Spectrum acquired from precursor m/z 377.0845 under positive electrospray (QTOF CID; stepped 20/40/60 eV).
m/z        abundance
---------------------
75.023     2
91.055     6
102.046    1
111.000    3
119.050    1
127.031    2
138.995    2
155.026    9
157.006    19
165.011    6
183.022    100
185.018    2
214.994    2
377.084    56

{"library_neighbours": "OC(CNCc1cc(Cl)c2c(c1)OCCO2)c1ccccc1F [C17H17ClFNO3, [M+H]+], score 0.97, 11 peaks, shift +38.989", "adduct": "[M+H]+", "candidate_formulas": "C17H17ClN4O2S (+3.1 ppm), C23H9FN4O (+3.1 ppm), C13H15F2N4O5P (+6.4 ppm), C11H16N6O7S (-7.7 ppm); 170 CHNOPSFCl formulas within 10 ppm", "formula": "C17H17ClN4O2S", "diagnostic_ions": "91.055 = benzyl/tropylium", "smiles": "Cc1nc2nc(SCc3cc(Cl)c4c(c3)OCCO4)nn2c(C)c1C"}
